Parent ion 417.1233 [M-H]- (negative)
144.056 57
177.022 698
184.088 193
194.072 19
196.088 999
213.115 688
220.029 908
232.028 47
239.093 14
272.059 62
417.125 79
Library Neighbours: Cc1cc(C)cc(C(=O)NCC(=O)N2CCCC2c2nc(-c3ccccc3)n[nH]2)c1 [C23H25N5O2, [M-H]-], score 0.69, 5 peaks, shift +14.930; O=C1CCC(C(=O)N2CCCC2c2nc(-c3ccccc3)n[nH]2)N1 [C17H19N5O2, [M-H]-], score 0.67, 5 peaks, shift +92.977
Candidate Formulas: C18H24ClFN2O6 (-0.3 ppm), C22H19ClN6O (-0.7 ppm), C13H21F3N4O8 (-1.4 ppm); 210 CHNOPSFCl formulas within 10 ppm
Formula: C22H19ClN6O
Fragments: 220.029 C10H7ClN3O-; 196.088 C12H10N3-; 177.022 C9H6ClN2-
Smiles: O=C(c1cc(-c2ccccc2Cl)[nH]n1)N1CCCC1c1nc(-c2ccccc2)n[nH]1
Name: 5-{1-[5-(2-chlorophenyl)-1H-pyrazole-3-carbonyl]pyrrolidin-2-yl}-3-phenyl-1H-1,2,4-triazole
Instrument: Bruker timsTOF Pro 2
Collision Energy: 40 eV
Ccs: 207.6
